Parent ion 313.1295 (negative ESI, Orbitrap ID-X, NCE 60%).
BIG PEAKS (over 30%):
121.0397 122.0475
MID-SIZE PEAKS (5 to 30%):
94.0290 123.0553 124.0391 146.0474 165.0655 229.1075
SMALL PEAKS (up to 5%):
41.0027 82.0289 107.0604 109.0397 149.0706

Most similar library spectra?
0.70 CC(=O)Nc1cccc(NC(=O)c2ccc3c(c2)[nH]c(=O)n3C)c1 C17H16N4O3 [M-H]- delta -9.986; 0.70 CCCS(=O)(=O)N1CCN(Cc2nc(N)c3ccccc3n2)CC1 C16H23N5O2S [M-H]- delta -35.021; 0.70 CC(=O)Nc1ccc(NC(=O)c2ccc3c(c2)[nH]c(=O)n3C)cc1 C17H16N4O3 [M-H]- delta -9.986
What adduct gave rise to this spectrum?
[M-H]-
Formula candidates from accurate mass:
C10H19N8O2P (-0.3 ppm), C9H15FN10O2 (+1.4 ppm), C16H18N4O3 (-3.5 ppm); 20 CHNOPSFCl formulas within 5 ppm
Identify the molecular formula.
C16H18N4O3
Which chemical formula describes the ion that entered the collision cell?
C16H17N4O3-
Propose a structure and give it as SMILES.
CC(=O)Nc1ccc(Oc2ccc(NC(C)=O)c(N)c2)cc1N
